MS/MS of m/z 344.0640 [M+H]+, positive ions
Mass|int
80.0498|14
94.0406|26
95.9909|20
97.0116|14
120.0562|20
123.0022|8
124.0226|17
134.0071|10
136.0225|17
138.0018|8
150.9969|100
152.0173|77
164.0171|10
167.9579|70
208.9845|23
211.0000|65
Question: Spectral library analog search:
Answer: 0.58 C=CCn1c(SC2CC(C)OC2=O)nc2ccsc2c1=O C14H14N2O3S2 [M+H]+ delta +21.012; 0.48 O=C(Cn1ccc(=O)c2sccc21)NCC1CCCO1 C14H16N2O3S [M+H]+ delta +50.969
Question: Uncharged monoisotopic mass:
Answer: 343.0562
Question: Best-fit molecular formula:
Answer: C15H13N5OS2
Question: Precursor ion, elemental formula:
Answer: C15H14N5OS2+
Question: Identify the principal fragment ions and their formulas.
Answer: 211.0000 C8H7N2OS2+; 167.9579 C6H2NOS2+; 150.9969 C6H3N2OS+
Question: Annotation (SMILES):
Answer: C=CCn1c(SCCn2cc(C#N)cn2)nc2ccsc2c1=O
Question: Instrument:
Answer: Bruker timsTOF Pro 2
Question: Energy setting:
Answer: 60 eV
Question: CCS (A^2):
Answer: 178.6
